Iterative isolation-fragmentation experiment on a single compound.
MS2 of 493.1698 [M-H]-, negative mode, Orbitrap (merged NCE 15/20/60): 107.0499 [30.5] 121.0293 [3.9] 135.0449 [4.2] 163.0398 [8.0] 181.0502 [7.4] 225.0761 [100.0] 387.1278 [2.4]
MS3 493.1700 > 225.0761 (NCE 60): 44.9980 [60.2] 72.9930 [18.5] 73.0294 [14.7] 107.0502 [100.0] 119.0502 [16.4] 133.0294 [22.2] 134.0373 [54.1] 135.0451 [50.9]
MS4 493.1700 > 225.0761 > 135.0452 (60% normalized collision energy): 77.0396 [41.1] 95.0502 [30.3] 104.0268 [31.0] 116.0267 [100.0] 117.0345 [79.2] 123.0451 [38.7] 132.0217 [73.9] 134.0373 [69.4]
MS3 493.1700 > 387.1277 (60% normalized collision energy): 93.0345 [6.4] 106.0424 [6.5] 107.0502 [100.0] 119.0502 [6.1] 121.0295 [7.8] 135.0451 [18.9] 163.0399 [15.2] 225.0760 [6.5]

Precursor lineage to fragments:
C24H29O11- -(C13H16O6)-> C11H13O5- -(C3H6O3)-> C8H7O2-
C24H29O11- -(C7H6O)-> C17H23O10-
Q: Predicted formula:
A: C24H30O11
Q: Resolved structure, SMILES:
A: CC(O)C(O)(Cc1ccc(O)cc1)C(=O)OCc1ccc(OC2OC(CO)C(O)C(O)C2O)cc1
Q: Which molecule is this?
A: challenge-204
